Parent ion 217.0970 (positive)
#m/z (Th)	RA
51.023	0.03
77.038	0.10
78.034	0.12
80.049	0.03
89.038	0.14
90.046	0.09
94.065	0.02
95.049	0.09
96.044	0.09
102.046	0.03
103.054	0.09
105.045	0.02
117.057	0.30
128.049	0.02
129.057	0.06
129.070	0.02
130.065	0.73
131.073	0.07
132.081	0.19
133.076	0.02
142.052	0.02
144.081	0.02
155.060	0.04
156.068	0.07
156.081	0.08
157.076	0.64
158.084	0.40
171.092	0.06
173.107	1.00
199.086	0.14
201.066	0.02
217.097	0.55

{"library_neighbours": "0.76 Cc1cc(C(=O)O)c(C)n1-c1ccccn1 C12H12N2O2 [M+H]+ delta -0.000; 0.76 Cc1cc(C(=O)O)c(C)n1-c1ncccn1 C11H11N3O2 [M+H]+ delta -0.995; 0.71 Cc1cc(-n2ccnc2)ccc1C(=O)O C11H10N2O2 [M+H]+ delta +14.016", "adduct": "[M+H]+", "candidate_formulas": "C12H12N2O2 (-0.7 ppm), C9H16ClF3 (+2.1 ppm), C7H13ClN6 (+3.2 ppm)", "formula": "C12H12N2O2", "fragments": "173.107 C11H13N2+, 158.084 C10H10N2+, 157.076 C10H9N2+", "neutral_losses": "CO2 (carbon dioxide) to 173.107", "smiles": "n1(-c2cccnc2)c(C)cc(C(=O)O)c1C", "instrument": "Orbitrap ID-X, MSn scans merged into one pseudo-MS2", "collision_energy": "NCE 20/30/40/60 merged"}
